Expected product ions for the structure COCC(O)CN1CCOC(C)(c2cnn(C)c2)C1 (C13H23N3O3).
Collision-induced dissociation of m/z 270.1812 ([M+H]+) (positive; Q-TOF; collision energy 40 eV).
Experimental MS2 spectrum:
medium (5 to 30%)	181.1214 180.1139 [C9H14N3O+] 133.0765 [C8H9N2+] 121.0765 [C7H9N2+] 112.0759 [C6H10NO+] 109.0763 [C6H9N2+] 99.0682 [C5H9NO+] 95.0612 [C5H7N2+] 94.0657 [C6H8N+]
strong (over 30%)	150.1029 [C8H12N3+] 123.0917 [C7H11N2+]
Ion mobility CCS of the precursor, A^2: 159.2
